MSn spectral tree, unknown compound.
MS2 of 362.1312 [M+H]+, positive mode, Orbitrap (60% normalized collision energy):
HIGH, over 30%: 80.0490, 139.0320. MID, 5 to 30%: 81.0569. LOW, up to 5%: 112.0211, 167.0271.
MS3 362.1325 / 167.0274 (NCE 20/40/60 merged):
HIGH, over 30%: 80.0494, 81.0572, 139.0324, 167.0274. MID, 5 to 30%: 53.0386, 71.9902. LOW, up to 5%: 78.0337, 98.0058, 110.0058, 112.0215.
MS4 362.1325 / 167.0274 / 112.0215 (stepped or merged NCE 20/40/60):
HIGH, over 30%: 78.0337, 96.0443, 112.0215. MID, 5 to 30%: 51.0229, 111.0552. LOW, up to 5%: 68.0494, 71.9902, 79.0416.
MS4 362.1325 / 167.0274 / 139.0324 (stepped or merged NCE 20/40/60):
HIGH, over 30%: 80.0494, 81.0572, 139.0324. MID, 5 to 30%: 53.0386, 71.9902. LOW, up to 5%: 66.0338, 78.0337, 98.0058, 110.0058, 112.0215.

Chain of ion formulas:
C21H20N3OS+, minus C14H13N gives C7H7N2OS+, minus C2HNO gives C5H6NS+
C21H20N3OS+, minus C14H13N gives C7H7N2OS+, minus CO gives C6H7N2S+
Formula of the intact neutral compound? C21H19N3OS. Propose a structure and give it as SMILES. Cc1ccnc(SCC(=O)N2c3ccccc3CCc3ccccc32)n1.
